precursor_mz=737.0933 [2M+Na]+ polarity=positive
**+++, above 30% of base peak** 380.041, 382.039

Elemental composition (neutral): C17H12ClN3O4. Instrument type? Bruker timsTOF Pro 2. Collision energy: 20 eV. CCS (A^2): 264.6.
